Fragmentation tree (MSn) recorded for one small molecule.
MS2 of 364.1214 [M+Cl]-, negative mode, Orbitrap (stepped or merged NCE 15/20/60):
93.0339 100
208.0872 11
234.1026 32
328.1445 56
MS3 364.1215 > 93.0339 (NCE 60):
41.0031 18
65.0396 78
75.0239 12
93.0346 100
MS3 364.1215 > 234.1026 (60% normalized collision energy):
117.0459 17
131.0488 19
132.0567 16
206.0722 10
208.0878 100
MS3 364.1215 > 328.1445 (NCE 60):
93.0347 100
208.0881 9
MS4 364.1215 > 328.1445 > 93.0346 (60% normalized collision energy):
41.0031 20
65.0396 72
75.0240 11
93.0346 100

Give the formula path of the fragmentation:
C21H19ClN3O- -(C15H14ClN3)-> C6H5O-
C21H19ClN3O- -(C6H7ClO)-> C15H12N3-
C21H19ClN3O- -(ClH)-> C21H18N3O- -(C15H13N3)-> C6H5O-
1. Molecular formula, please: C21H19N3O
2. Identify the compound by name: N-[1-(2-phenoxyethyl)-1H-benzimidazol-2-yl]-N-phenylamine
3. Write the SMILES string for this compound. c1ccc(OCCn2c(Nc3ccccc3)nc3ccccc32)cc1
